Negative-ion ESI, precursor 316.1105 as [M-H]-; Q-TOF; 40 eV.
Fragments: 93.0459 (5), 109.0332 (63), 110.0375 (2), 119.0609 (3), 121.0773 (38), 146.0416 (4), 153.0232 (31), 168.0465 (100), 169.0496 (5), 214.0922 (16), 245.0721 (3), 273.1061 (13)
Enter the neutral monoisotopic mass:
317.1176
Molecular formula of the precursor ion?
C16H15FN3O3-
Assigned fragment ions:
168.0465 C8H7FNO2-, 153.0232 C7H4FNO2-, 121.0773 C7H9N2-, 109.0332 C6H4FN-, 93.0459 C5H5N2-
m/z 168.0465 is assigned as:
C8H7FNO2-
Which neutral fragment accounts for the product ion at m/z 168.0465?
C8H8N2O
Formula:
C16H16FN3O3
Contained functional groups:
ester, amide, methoxy, benzene ring, pyrazole, aryl fluoride
Which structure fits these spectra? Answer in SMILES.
COC(=O)c1ccc(NC(=O)c2[nH]nc3c2CCCC3)cc1F
